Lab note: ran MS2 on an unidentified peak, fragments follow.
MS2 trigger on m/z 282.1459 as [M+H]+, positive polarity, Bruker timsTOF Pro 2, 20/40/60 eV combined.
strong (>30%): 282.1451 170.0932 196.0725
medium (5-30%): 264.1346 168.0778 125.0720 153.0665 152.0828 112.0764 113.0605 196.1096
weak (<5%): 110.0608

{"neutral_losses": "H2O (water) to 264.1346", "formula": "C13H19N3O4", "smiles": "CC1OCCC1C(=O)N1CCC(c2n[nH]c(=O)o2)CC1"}
